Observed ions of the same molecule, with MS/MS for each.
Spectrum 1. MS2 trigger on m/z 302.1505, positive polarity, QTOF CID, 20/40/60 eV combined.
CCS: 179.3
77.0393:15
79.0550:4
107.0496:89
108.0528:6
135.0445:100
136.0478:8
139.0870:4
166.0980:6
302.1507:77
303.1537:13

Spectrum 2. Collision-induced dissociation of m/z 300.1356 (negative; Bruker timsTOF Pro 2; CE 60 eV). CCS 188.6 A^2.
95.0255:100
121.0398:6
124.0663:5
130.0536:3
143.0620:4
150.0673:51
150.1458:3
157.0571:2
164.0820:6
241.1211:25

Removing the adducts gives 301.1432 from 302.1505 as [M+H]+; 301.1429 from 300.1356 as [M-H]-.
1. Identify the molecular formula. C16H19N3O3
2. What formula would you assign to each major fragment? from the [M+H]+ precursor, 166.0980 C8H12N3O+, 135.0445 C8H7O2+, 107.0496 C7H7O+, 79.0550 C6H7+, 77.0393 C6H5+
3. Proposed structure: OC(=O)c1ccc(CN2CCCC(c3nc(C)no3)C2)cc1
